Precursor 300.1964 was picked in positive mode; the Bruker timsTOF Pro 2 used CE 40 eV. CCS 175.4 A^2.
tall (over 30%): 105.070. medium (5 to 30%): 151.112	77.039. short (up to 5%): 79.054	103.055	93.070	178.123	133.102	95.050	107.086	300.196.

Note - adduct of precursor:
[M+H]+
Chemical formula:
C19H25NO2
Molecule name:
3-hydroxy-N-[(2-methylphenyl)methyl]adamantane-1-carboxamide
In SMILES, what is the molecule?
Cc1ccccc1CNC(=O)C12CC3CC(CC(O)(C3)C1)C2
